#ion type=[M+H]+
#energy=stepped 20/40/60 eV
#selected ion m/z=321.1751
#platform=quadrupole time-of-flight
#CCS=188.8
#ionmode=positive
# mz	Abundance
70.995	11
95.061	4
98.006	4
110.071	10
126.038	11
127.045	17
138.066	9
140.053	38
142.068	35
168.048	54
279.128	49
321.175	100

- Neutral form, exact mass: 320.1671
- Proposed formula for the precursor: C16H25N4OS+
- Peak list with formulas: 279.128 C13H19N4OS+; 168.048 C8H10NOS+; 142.068 C7H12NS+; 140.053 C7H10NS+; 138.066 C6H8N3O+; 127.045 C6H9NS+; 126.038 C6H8NS+; 110.071 C5H8N3+
- formula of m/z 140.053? C7H10NS+
- Losses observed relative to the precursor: C3H6 (propene) to 279.128
- From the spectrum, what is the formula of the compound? C16H24N4OS
- Degree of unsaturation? 7
- Functional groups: amide; pyrazole; thiazole
- Proposed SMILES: Cc1nn(C(C)C)c(C)c1NC(=O)c1sc(C(C)C)nc1C
